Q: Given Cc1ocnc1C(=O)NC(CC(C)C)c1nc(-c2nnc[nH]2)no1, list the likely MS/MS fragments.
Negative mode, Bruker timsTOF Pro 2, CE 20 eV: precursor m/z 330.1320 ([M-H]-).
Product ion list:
Large (30-100%): 108.031	221.114	330.132 | Medium (5-30%): 302.139
Collision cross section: 247.0
